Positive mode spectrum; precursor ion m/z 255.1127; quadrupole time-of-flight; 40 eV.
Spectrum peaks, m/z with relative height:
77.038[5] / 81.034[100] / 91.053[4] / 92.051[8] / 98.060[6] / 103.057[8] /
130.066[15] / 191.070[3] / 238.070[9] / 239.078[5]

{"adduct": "[M+H]+", "formula": "C15H14N2O2", "smiles": "N#Cc1ccc(CCC(=O)NCc2ccco2)cc1"}
